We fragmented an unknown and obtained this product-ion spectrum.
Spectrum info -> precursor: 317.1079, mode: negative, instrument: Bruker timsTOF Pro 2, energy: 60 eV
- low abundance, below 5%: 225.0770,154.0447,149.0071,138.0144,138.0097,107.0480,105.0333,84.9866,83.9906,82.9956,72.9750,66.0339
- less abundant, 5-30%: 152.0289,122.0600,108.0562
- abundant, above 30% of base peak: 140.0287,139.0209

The [M-H]- assignment implies a neutral mass of 317.1079 + 1.0073 = 318.1152 Da.
Mass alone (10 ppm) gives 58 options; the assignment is C15H18N4O2S, error +0.4 ppm, RDBE 9.
Assigned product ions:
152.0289 C6H6N3S-, loss of C9H11NO2
140.0287 C5H6N3S-, loss of C10H11NO2
122.0600 C7H8NO-, loss of C8H9N3OS
108.0562 C5H6N3-, loss of C10H11NO2S
83.9906 C3H2NS-, loss of C12H15N3O2
Bond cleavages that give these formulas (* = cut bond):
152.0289 *CSc1nnc(C2CC2)[nH]1
140.0287 *Sc1nnc(C2CC2)[nH]1
122.0600 *NCc1cccc(O*)c1
108.0562 *c1nnc(C2CC2)[nH]1
In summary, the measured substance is O(C)c1cccc(CNC(=O)CSc2nnc(C3CC3)[nH]2)c1, of composition C15H18N4O2S.
